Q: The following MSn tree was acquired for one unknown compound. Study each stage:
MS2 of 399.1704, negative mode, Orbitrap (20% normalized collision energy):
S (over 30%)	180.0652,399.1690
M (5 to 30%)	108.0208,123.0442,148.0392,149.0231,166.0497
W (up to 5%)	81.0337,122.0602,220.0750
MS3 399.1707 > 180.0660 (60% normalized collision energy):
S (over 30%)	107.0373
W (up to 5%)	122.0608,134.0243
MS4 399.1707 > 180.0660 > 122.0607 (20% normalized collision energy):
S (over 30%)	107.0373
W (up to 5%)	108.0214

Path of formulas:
C25H23N2O3- -(C16H13N)-> C9H10NO3- -(C2H2O2)-> C7H8NO-
{"adduct": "[M-H]-", "formula": "C25H24N2O3", "smiles": "COc1ccccc1OCC(=O)NCC(c1ccccc1)c1c[nH]c2ccccc12"}
